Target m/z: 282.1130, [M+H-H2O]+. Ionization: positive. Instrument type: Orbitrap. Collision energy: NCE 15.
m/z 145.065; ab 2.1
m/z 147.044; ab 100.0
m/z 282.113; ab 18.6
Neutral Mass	299.1158
Formula	C17H17NO4
Class	Hydroxycinnamic acids and derivatives
Groups	amide; phenol; alcohol; benzene ring
Smiles	O=C(C=Cc1ccc(O)cc1)NCC(O)c1ccc(O)cc1
Name	N-trans-p-Coumaroyloctopamine
